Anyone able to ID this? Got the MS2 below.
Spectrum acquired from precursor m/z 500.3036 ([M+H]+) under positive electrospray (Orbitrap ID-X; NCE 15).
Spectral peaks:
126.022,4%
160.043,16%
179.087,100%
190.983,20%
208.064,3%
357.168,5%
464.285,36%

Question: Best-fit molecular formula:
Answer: C26H45NO6S
Question: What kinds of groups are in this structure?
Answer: amide, alcohol, sulfonic acid, steroid-type tetracycle
Question: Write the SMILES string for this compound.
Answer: CC(CCC(=O)NCCS(=O)(=O)O)C1CCC2C3C(O)CC4CC(O)CCC4(C)C3CCC12C
